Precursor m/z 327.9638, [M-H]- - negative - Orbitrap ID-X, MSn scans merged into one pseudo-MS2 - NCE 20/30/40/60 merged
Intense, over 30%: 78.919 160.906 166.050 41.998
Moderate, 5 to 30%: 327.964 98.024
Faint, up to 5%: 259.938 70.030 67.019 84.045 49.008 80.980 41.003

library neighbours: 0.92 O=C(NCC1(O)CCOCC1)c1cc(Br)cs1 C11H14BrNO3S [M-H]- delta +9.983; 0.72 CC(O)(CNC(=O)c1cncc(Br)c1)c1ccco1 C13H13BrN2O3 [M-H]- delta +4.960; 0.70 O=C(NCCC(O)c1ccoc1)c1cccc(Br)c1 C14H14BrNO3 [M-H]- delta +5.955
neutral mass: 328.9721
formula: C12H12BrNO3S
fragments: 166.050 C8H8NO3-, 160.906 C4H2BrS-, 98.024 C4H4NO2-, 78.919 Br-, 41.998 CNO-
groups: amide, alcohol, furan, thiophene, aryl bromide
smiles: CC(O)(CNC(=O)c1cc(Br)cs1)c1ccco1
